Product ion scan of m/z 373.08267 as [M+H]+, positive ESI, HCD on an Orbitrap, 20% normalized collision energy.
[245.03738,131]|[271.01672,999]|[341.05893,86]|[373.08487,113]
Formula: C16H15F3N2O3S
Smiles: CCC(C(=O)Nc1nc(-c2c(F)cc(F)cc2F)c(C)s1)C(=O)OC
